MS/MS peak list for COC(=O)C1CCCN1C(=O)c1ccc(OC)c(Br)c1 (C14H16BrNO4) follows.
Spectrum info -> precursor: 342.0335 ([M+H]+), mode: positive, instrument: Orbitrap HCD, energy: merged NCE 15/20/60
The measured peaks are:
Product m/z | 78.0460 | 95.0487 | 156.9644 | 169.9359 | 172.9595 | 202.9699 | 212.9545 | 282.0122 | 310.0071 | 342.0323
Relative | 16 | 2 | 3 | 6 | 4 | 5 | 100 | 10 | 4 | 14
